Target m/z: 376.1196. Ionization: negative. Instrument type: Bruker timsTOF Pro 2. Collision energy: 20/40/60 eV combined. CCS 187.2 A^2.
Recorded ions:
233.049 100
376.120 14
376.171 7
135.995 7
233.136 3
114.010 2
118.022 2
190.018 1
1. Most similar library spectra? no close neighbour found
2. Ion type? [M+HCOO]-
3. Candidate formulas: C14H23ClN3O2P (-0.7 ppm), C16H18ClN5O (+4.3 ppm), C16H17F4NO2 (+5.6 ppm); 59 CHNOPSFCl formulas within 10 ppm
4. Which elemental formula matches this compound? C16H18ClN5O
5. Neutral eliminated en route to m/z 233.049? C5H9N3O2
6. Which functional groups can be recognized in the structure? alcohol; aniline nitrogen; nitrile; benzene ring; piperidine; aryl chloride
7. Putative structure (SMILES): Cn1cnnc1CC1(O)CCCN(c2ccc(C#N)c(Cl)c2)C1
